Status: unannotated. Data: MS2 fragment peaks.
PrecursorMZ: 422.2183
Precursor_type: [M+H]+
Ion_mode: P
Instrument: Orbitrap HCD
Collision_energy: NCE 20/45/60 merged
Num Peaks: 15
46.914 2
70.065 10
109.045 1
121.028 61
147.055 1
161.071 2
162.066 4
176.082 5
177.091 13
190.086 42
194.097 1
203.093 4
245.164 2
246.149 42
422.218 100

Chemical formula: C23H27N5O3
Chemical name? 2-[4-(4-BUTOXYBENZOYL)PIPERAZIN-1-YL]-4-METHYL-3H,4H-PYRIDO[3,4-B]PYRAZIN-3-ONE
Give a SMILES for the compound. CCCCOc1ccc(C(=O)N2CCN(c3nc4ccncc4n(C)c3=O)CC2)cc1
